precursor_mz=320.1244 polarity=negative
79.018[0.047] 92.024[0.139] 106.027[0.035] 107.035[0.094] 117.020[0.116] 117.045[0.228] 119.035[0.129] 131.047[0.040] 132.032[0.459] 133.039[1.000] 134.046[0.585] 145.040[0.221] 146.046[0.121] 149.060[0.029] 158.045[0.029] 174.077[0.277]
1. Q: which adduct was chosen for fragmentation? [M-H]-
2. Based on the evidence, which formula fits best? C16H15N7O
3. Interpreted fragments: 174.077 C8H8N5-, 145.040 C8H5N2O-, 134.046 C5H4N5-, 133.039 C7H5N2O-, 117.045 C7H5N2-
4. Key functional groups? benzene ring, imidazole, pyrimidine
5. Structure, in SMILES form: O=c1[nH]c2ccc(CNc3ncnc4c3ncn4C3CC3)cc2[nH]1
6. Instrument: Bruker timsTOF Pro 2
7. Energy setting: 60 eV
8. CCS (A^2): 191.2
